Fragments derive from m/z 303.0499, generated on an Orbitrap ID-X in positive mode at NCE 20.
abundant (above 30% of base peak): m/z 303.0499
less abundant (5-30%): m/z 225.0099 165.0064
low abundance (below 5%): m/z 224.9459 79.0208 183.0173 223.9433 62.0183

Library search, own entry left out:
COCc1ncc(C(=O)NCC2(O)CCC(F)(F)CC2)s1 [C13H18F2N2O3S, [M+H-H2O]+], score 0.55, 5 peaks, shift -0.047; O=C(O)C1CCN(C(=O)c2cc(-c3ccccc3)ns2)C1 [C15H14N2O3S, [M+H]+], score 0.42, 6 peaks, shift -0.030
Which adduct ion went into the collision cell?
[M+H]+
What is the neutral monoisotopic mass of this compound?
302.0427
Molecular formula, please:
C15H10O7
Precursor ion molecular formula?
C15H11O7+
